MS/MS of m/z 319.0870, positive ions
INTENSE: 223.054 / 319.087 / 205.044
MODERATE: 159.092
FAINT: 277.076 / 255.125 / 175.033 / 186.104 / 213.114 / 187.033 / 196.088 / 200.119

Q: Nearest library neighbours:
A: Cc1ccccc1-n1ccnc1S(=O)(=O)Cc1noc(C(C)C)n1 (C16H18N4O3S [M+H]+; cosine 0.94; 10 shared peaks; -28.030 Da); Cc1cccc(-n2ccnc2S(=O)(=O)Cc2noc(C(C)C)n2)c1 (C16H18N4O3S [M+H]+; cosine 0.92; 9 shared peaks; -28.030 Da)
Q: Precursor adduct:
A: [M+H]+
Q: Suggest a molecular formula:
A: C14H14N4O3S
Q: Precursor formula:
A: C14H15N4O3S+
Q: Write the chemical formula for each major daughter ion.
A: 277.076 C12H13N4O2S+, 223.054 C10H11N2O2S+, 205.044 C10H9N2OS+, 159.092 C10H11N2+
Q: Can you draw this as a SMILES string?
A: Cc1nc(CS(=O)(=O)c2nccn2-c2ccccc2C)no1
Q: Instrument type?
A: Bruker timsTOF Pro 2
Q: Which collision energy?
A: 20 eV
